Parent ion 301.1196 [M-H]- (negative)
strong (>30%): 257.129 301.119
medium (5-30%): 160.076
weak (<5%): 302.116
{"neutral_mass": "302.1267", "formula": "C16H18N2O4", "fragments": "257.129 C15H17N2O2-; 160.076 C10H10NO-", "smiles": "C(=O)(c1ccc2c(c1)CCN2C(C)=O)N1CCC(C(=O)O)C1", "name": "1-(1-acetyl-2,3-dihydro-1H-indole-5-carbonyl)pyrrolidine-3-carboxylic acid", "instrument": "Bruker timsTOF Pro 2", "collision_energy": "20 eV", "ccs": "185.3"}
